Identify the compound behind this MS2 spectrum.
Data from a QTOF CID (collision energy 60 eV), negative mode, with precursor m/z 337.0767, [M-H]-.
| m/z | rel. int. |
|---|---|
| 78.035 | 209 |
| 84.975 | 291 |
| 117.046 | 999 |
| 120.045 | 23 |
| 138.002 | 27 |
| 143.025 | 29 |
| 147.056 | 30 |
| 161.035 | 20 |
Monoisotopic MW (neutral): 338.0837. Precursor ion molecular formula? C17H13N4O2S-. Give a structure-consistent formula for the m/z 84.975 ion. C3HOS-. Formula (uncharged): C17H14N4O2S. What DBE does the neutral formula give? 13. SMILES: N#Cc1ccc(NC(=O)C2CSCN2C(=O)c2ccncc2)cc1.
